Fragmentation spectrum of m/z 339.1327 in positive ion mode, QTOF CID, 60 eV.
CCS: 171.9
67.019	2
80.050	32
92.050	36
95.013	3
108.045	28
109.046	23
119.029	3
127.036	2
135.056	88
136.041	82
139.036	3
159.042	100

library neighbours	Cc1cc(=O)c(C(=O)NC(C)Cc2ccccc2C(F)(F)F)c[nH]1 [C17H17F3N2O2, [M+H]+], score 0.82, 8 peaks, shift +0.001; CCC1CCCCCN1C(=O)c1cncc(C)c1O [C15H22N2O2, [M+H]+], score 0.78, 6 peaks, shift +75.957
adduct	[M+H]+
formula	C17H17F3N2O2
precursor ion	C17H18F3N2O2+
smiles	Cc1cc(=O)c(C(=O)NCC(C)c2cccc(C(F)(F)F)c2)c[nH]1
